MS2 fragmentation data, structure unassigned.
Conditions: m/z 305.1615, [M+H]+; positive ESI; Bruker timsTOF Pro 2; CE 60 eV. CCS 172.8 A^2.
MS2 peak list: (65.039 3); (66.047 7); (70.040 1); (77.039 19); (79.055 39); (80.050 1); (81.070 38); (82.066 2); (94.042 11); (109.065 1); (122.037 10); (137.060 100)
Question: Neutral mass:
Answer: 304.1535
Question: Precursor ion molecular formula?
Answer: C15H21N4O3+
Question: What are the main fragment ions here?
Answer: 137.060 C8H9O2+, 94.042 C4H4N3+, 81.070 C6H9+, 79.055 C6H7+, 77.039 C6H5+
Question: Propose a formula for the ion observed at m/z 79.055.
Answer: C6H7+
Question: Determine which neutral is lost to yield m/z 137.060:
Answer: C7H12N4O
Question: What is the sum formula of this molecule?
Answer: C15H20N4O3
Question: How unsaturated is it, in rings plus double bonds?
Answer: 8
Question: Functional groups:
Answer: amide; alcohol; pyrrolidine; furan
Question: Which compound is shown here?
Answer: 1-(5-ethyl-4-methylfuran-2-carbonyl)-3-[(1H-1,2,3-triazol-1-yl)methyl]pyrrolidin-3-ol
Question: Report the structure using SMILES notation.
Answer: c1c(C(=O)N2CCC(O)(Cn3ccnn3)C2)oc(CC)c1C
